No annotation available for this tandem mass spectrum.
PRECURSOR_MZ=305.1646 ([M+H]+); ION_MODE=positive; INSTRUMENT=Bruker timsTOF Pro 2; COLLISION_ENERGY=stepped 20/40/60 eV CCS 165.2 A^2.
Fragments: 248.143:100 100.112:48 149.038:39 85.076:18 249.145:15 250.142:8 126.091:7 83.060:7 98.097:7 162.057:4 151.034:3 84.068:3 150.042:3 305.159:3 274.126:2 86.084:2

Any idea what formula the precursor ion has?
C12H25N4O3S+
Propose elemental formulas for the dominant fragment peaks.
248.143 C10H22N3O2S+; 100.112 C6H14N+; 85.076 C4H9N2+
Elemental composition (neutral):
C12H24N4O3S
Moieties:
sulfonamide, urea, piperazine
Structure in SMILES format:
C1CCCN(S(=O)(=O)N2CCN(C(=O)NC)CC2)CC1
